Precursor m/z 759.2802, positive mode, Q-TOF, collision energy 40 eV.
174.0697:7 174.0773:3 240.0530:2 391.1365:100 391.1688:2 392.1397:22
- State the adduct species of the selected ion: [2M+Na]+
- Monoisotopic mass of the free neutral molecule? 368.1460
- Molecular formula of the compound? C17H19F3N4O2
- Fragmentation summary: 174.0697 C6H11F2NNaO+
- Identify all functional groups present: alcohol, urea, benzene ring, pyrrolidine, pyrazole, aryl fluoride
- Give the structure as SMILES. c1(-c2ccc(F)cc2)cc(NC(=O)N2CC(F)(F)CC2(C)CO)nn1C
